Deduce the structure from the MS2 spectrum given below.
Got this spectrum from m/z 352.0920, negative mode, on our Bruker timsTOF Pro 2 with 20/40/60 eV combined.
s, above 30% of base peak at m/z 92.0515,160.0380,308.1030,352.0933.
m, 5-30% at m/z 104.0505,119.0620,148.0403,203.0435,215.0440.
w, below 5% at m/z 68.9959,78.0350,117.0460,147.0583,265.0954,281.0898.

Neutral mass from [M-H]-: 352.0920 + 1.0073 = 353.0993 Da.
10 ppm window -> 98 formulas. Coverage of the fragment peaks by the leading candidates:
C11H12FN9O4 -1.0 ppm, 100%
C16H14F3N3O3 +1.6 ppm, 100%
C14H11N9O3 +2.2 ppm, 100%
Coverage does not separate C16H14F3N3O3 from C14H11N9O3; the formula is C16H14F3N3O3 (+1.6 ppm, RDBE 10).
Consistent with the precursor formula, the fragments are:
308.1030 C15H13F3N3O-, loss of carbon dioxide (CO2)
215.0440 C9H6F3N2O-, loss of C7H7NO2
203.0435 C8H6F3N2O-, loss of C8H7NO2
160.0380 C7H5F3N-, loss of C9H8N2O3
148.0403 C8H6NO2-, loss of C8H7F3N2O
119.0620 C7H7N2-, loss of C9H6F3NO3
104.0505 C7H6N-, loss of C9H7F3N2O3
The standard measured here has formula C16H14F3N3O3 and structure c1(C(F)(F)F)ccc(C(=O)NC(Cc2ccncc2)C(=O)O)c(C)n1.
